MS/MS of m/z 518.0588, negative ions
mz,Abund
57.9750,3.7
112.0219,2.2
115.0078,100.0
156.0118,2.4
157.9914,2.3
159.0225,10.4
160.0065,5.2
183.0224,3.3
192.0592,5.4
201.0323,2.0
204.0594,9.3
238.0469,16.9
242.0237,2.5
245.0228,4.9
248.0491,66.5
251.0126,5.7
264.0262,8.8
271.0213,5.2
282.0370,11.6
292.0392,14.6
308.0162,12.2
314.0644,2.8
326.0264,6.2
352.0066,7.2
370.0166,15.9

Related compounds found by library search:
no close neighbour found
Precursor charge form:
[M-H]-
Anyone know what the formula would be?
C16H21N7O7S3
Annotate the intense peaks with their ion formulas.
370.0166 C13H12N3O6S2-, 352.0066 C13H10N3O5S2-, 271.0213 C10H11N2O3S2-, 245.0228 C8H9N2O5S-, 115.0078 C2H3N4S-, 57.9750 CNS-
Structure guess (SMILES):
COC1(NC(=O)CSCC(N)C(=O)O)C(=O)N2C(C(=O)O)=C(CSc3nnnn3C)CSC21
Name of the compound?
Cefminox
Which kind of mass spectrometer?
Orbitrap ID-X
Which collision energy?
NCE 15
